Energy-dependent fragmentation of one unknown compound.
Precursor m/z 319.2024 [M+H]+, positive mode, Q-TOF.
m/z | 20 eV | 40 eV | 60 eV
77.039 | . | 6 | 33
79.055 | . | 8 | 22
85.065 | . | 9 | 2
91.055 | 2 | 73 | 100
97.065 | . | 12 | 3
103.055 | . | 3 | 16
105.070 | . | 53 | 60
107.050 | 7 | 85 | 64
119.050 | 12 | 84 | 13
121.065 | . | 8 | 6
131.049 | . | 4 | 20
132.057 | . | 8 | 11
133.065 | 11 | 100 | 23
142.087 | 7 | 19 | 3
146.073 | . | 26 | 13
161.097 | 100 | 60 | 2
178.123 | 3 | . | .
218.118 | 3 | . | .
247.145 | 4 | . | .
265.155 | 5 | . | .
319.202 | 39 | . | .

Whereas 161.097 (C11H13O+) is the most intense fragment under gentle conditions, 91.055 (C7H7+) prevails under harsh ones.
fragments	161.097 C11H13O+, 146.073 C10H10O+, 142.087 C7H12NO2+, 133.065 C9H9O+, 132.057 C9H8O+, 131.049 C9H7O+, 119.050 C8H7O+, 107.050 C7H7O+
formula	C18H26N2O3
smiles	NCC1(C(=O)NCc2ccccc2OC2CCC2)CCOCC1
name	4-(aminomethyl)-N-[(2-cyclobutoxyphenyl)methyl]oxane-4-carboxamide
